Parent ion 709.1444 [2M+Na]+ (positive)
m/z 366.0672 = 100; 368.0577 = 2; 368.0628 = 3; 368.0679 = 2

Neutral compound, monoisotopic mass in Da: 343.0779
From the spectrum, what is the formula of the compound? C20H13N3OS
What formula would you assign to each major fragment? 366.0672 C20H13N3NaOS+
MS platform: Bruker timsTOF Pro 2
CE: stepped 20/40/60 eV
CCS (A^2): 241.3
